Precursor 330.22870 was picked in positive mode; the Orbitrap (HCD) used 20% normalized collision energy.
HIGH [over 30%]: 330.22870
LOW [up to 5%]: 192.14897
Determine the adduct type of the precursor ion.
[M+H]+
Formula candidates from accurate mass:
C18H27N5O (-0.4 ppm), C18H35NS2 (+1.0 ppm), C13H27F4N5 (+3.5 ppm), C17H31NO5 (+3.6 ppm), C15H28FN5O2 (-3.9 ppm); 6 CHNOPSFCl formulas within 5 ppm
Based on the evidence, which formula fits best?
C18H27N5O
Which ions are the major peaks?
192.14897 C11H18N3+
What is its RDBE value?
8
Propose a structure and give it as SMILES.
Cc1nc(N2CCN(Cc3coc(C)n3)CC2)cc(C(C)(C)C)n1
